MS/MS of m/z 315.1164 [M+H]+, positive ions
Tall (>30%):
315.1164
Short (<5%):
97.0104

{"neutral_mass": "314.1089", "formula": "C17H18N2O2S", "fragments": "97.0104 C5H5S+", "smiles": "c1(C)csc(C(=O)NCC(O)c2cn(C)c3ccccc23)c1", "instrument": "Orbitrap ID-X", "collision_energy": "NCE 20"}
